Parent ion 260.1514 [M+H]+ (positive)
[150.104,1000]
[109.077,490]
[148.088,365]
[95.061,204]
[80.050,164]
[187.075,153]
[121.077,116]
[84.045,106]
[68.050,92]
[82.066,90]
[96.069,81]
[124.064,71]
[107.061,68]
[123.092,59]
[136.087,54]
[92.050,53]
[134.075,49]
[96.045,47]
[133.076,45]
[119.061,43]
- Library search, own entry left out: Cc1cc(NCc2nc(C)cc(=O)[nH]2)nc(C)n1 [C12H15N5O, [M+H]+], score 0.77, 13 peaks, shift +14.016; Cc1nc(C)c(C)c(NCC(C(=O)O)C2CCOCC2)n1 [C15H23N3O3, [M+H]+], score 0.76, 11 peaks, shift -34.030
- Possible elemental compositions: C10H18FN5O2 (-1.3 ppm), C13H17N5O (+3.1 ppm), C12H22ClN3O (-3.9 ppm); 9 CHNOPSFCl formulas within 10 ppm
- Which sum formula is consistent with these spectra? C13H17N5O
- Fragment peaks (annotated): 150.104 C8H12N3+; 148.088 C8H10N3+; 121.077 C7H9N2+; 109.077 C6H9N2+; 95.061 C5H7N2+
- Can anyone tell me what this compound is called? 6-methyl-2-{[(2,5,6-trimethylpyrimidin-4-yl)amino]methyl}-3,4-dihydropyrimidin-4-one
- Give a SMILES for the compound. Cc1cc(=O)[nH]c(CNc2nc(C)nc(C)c2C)n1
- Instrument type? Bruker timsTOF Pro 2
- Energy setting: 60 eV
- CCS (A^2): 162.7
